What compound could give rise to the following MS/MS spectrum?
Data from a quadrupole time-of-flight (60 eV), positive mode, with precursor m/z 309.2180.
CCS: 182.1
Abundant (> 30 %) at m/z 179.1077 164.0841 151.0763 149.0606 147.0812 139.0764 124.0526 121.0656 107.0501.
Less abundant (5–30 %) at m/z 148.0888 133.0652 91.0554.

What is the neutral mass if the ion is [M+H]+? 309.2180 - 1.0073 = 308.2107 Da.
The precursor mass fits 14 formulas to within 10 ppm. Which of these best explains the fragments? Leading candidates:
C10H28N8OS +0.1 ppm, 41%
C17H28N2O3 +2.4 ppm, 94%
C12H29ClN6O +5.1 ppm, 54%
C11H29N6O2P +5.7 ppm, 30%
C10H25FN8O2 +7.4 ppm, 30%
The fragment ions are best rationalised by C17H28N2O3 (delta +2.4 ppm, RDBE 5).
What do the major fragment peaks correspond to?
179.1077 C11H15O2+, loss of C6H14N2O
164.0841 C10H12O2+, loss of C7H17N2O
148.0888 C10H12O+, loss of C7H17N2O2
147.0812 C10H11O+, loss of C7H18N2O2
139.0764 C8H11O2+, loss of C9H18N2O
124.0526 C7H8O2+, loss of C10H21N2O
121.0656 C8H9O+, loss of C9H20N2O2
107.0501 C7H7O+, loss of C10H22N2O2
91.0554 C7H7+, loss of C10H22N2O3
These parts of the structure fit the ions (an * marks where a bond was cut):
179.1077 *C(C)(C)c1ccc(OC)c(OC)c1
139.0764 *c1ccc(OC)c(OC)c1
Identity: N-(2-aminopentyl)-2-(3,4-dimethoxyphenyl)-2-methylpropanamide, C17H28N2O3, structure CCCC(N)CNC(=O)C(C)(C)c1ccc(OC)c(OC)c1.
